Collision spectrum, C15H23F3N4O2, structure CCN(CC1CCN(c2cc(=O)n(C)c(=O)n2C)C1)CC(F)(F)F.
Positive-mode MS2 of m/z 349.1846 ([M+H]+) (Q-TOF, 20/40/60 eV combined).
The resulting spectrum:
TALL: m/z 349.1850 [C15H24F3N4O2+]	140.0686 [C5H9F3N+]	112.0371 [C3H5F3N+]
MEDIUM: m/z 92.0306 [C3H4F2N+]	168.0775 [C7H10N3O2+]
SHORT: m/z 82.0287
CCS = 173.2
